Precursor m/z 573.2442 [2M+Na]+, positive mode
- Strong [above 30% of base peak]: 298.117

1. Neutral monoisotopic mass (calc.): 275.1270
2. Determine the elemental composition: C14H17N3O3
3. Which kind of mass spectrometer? Bruker timsTOF Pro 2
4. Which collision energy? 20 eV
5. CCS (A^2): 234.6
